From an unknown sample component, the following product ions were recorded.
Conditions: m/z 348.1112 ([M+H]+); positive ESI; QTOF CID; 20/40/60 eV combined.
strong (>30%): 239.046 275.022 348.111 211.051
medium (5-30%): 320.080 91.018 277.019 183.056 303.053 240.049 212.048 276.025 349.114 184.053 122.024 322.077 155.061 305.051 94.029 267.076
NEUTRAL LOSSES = C2H4 (ethylene) to 320.080; C2H7N (dimethylamine or ethylamine) to 303.053
FORMULA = C17H18ClN3O3
SMILES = c1cnc(OCC)cc1C(=O)Nc1cc(C(=O)N(C)C)ccc1Cl
NAME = N-[2-chloro-5-(dimethylcarbamoyl)phenyl]-2-ethoxypyridine-4-carboxamide
